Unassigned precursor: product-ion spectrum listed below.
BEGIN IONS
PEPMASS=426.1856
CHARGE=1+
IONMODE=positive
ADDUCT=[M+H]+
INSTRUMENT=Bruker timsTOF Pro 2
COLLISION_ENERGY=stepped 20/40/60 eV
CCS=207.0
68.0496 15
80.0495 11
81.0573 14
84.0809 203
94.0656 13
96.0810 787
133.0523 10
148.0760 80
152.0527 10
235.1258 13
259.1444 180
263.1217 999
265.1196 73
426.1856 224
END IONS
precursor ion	C23H28N3O3S+
fragments	263.1217 C14H19N2OS+, 96.0810 C6H10N+, 84.0809 C5H10N+
formula	C23H27N3O3S
smiles	CSc1cccc(NC(=O)CN2CCCCC2C(=O)Nc2ccc3c(c2)CCO3)c1
